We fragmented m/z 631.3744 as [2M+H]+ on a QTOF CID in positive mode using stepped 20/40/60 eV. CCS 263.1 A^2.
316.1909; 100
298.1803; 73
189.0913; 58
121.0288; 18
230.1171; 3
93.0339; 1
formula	C19H25NO3
name	1-[3-(cyclopentyloxy)benzoyl]-3-cyclopropylpyrrolidin-3-ol
smiles	O=C(c1cccc(OC2CCCC2)c1)N1CCC(O)(C2CC2)C1
